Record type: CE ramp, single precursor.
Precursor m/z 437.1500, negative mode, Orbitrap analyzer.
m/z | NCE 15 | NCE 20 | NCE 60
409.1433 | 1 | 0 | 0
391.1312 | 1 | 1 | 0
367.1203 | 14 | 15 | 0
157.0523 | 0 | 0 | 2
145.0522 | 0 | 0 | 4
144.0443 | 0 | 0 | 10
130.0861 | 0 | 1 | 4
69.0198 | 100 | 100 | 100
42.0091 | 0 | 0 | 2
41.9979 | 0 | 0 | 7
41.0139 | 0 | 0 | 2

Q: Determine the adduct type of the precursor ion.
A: [M-H]-
Q: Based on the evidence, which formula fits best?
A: C22H23ClN6O2
Q: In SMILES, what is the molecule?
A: c1(OC)ccc2[nH]cc(CCNC(=O)CC(Cn3cnnn3)c3ccc(Cl)cc3)c2c1
